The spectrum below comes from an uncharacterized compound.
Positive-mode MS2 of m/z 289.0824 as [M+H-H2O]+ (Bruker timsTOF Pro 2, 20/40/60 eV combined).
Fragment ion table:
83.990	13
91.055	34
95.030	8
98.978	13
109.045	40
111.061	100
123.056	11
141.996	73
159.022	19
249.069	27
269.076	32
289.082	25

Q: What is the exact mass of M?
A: 306.0850
Q: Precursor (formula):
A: C12H15F2N2O2S+
Q: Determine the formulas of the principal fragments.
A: 269.076 C12H14FN2O2S+, 249.069 C12H13N2O2S+, 141.996 C5H4NO2S+, 111.061 C7H8F+, 109.045 C7H6F+
Q: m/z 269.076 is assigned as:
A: C12H14FN2O2S+
Q: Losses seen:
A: FH (hydrogen fluoride) to 269.076
Q: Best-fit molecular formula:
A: C12H16F2N2O3S
Q: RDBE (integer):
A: 5
Q: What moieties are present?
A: amide; alcohol; methoxy
Q: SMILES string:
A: COc1cc(C(=O)NCC2(O)CCC(F)(F)CC2)sn1
Q: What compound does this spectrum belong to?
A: N-[(4,4-difluoro-1-hydroxycyclohexyl)methyl]-3-methoxy-1,2-thiazole-5-carboxamide
